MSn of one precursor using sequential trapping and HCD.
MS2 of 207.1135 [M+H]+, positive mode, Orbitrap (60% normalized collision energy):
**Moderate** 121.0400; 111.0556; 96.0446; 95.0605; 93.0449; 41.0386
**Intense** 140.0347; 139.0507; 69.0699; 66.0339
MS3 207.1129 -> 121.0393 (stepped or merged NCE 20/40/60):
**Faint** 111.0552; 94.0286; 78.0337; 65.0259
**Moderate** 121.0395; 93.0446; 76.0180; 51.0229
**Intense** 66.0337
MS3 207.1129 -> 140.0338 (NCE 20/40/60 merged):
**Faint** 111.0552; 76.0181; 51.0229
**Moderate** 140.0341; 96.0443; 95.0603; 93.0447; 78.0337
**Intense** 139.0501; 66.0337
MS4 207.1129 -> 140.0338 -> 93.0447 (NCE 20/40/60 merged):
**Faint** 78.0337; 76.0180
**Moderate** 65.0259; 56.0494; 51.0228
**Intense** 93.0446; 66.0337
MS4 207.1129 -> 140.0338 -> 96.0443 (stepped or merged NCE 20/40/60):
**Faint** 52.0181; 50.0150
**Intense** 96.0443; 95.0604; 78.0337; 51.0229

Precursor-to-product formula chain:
C11H15N2O2+ -(C5H10O)-> C6H5N2O+
Formula: C11H14N2O2
Smiles: O=C(O)c1ccnc(NC2CCCC2)c1
Name: 2-(CYCLOPENTYLAMINO)ISONICOTINIC ACID
